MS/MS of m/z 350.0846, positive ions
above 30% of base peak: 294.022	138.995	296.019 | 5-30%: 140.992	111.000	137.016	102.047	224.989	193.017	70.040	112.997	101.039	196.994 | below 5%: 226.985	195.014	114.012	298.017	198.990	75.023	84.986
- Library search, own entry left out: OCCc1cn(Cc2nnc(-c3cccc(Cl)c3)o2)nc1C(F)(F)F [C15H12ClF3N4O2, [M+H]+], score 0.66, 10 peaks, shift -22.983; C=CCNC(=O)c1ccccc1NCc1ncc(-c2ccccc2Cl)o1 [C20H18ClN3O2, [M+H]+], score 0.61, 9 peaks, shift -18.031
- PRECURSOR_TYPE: [M+H]+
- Molecular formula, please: C15H16ClN5OS
- Fragment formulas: 294.022 C11H9ClN5OS+, 224.989 C9H6ClN2OS+, 193.017 C9H6ClN2O+, 111.000 C6H4Cl+, 70.040 C2H4N3+
- Sum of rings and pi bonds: 10
- Which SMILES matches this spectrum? CC(C)(C)n1cnnc1SCc1nnc(-c2cccc(Cl)c2)o1
- MS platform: Bruker timsTOF Pro 2
- CE: stepped 20/40/60 eV
- Collision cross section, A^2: 185.8
